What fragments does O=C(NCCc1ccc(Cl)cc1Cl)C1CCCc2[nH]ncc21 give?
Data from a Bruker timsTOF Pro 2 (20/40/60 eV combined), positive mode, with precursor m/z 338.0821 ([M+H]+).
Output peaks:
large, over 30%:
121.077 [C7H9N2+], 338.083 [C16H18Cl2N3O+]
medium, 5 to 30%:
94.066 [C6H8N+], 101.039 [C8H5+], 102.047 [C8H6+], 137.016 [C8H6Cl+], 172.993 [C8H7Cl2+]
small, up to 5%:
77.039 [C6H5+], 149.072 [C8H9N2O+]
